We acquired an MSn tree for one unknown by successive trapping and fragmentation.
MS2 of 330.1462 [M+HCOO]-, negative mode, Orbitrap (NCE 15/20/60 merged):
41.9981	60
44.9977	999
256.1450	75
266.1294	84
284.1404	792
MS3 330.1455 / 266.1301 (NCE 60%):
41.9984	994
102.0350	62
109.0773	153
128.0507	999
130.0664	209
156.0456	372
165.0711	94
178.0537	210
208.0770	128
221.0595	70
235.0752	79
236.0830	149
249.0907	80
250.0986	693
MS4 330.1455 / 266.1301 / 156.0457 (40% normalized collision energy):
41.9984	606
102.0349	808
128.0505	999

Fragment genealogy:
C17H20N3O4-, minus CH4O3 gives C16H16N3O-, minus C6H10N2 gives C10H6NO-
So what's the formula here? C16H19N3O2. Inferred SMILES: CCc1nn(C)cc1C(=O)NC1c2ccccc2CC1O.
